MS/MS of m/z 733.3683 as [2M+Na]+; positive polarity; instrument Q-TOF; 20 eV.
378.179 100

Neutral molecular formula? C20H25N3O3
